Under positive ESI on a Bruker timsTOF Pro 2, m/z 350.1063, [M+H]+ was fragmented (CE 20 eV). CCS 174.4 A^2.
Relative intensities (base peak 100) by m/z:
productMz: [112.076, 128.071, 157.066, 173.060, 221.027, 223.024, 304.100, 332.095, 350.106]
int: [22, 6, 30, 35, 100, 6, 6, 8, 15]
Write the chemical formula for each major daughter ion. 221.027 C11H9O3S+; 157.066 C11H9O+; 112.076 C6H10NO+
Product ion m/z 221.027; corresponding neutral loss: C6H11NO2
Formula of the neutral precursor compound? C17H19NO5S
What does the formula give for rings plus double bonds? 9
Substance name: 1-[(4-methoxynaphthalen-1-yl)sulfonyl]piperidine-4-carboxylic acid
Translate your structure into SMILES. COc1ccc(S(=O)(=O)N2CCC(C(=O)O)CC2)c2ccccc12
